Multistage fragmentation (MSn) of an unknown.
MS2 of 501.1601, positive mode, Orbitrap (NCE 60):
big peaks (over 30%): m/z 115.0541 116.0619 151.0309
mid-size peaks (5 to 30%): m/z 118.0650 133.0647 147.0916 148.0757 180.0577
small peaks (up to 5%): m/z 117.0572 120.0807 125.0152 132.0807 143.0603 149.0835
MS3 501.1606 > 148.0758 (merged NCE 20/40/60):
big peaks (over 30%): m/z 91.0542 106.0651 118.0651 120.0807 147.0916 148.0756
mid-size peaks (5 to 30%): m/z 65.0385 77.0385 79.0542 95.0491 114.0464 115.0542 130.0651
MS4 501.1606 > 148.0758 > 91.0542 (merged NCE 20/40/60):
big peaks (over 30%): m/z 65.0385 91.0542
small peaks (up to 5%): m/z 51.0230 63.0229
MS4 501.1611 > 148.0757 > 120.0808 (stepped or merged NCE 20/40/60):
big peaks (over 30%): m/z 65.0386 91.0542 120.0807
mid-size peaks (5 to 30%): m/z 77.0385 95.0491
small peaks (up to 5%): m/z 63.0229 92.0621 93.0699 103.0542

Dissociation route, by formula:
C26H30ClN2O4S+ -(C17H20ClNO3S)-> C9H10NO+ -(C2H3NO)-> C7H7+
C26H30ClN2O4S+ -(C17H20ClNO3S)-> C9H10NO+ -(CO)-> C8H10N+
Which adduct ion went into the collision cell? [M+H]+
Molecular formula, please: C26H29ClN2O4S
What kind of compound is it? Sulfanilides
Identify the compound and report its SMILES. COc1ccc(S(=O)(=O)N(CCO)c2ccccc2CN(C)CC=Cc2ccc(Cl)cc2)cc1
Exam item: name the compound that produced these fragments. kn-93
